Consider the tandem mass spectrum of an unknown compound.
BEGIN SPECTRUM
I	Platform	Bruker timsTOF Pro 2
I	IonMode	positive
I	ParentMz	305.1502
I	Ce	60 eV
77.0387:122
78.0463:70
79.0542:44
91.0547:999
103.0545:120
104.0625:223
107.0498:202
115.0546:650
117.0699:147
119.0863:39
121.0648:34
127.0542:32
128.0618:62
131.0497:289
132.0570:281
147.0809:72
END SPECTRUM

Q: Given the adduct [M+H]+, what is the neutral mass? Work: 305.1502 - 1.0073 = 304.1429 Da.
Taking C16H20N2O4 from the 29 candidates at 10 ppm (+2.0 ppm error, RDBE 8).
How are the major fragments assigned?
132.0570 C9H8O+, loss of C7H13N2O3
131.0497 C9H7O+, loss of C7H14N2O3
117.0699 C9H9+, loss of C7H12N2O4
115.0546 C9H7+, loss of C7H14N2O4
107.0498 C7H7O+, loss of C9H14N2O3
104.0625 C8H8+, loss of C8H13N2O4
103.0545 C8H7+, loss of C8H14N2O4
91.0547 C7H7+, loss of C9H14N2O4
77.0387 C6H5+, loss of C10H16N2O4; phenyl
Substructures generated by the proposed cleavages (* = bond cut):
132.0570 *Oc1cccc(C2(*)CC2)c1
131.0497 *Oc1cccc(C2(*)CC2)c1
117.0699 *c1cccc(C2(*)CC2)c1
115.0546 *c1cccc(C2(*)CC2)c1
Our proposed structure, COc1cccc(C2(C(=O)N3CCOC(C(N)=O)C3)CC2)c1, matches the formula C16H20N2O4.
Without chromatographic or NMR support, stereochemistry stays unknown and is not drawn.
